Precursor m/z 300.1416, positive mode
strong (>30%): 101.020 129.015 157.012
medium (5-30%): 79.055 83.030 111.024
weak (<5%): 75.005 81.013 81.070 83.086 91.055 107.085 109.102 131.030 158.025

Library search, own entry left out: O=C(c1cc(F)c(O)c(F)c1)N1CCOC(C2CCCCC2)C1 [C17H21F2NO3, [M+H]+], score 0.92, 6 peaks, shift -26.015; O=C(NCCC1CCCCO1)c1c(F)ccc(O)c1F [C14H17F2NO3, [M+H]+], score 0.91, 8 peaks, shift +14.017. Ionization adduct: [M+H]+. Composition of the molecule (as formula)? C15H19F2NO3. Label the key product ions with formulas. 129.015 C6H3F2O+; 111.024 C6H4FO+; 101.020 C5H3F2+; 83.030 C5H4F+; 79.055 C6H7+. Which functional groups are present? amide; phenol; alcohol; benzene ring; aryl fluoride. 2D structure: O=C(NC1CCCCCC1CO)c1cc(F)c(O)c(F)c1. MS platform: Bruker timsTOF Pro 2. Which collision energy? 60 eV. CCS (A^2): 168.8.
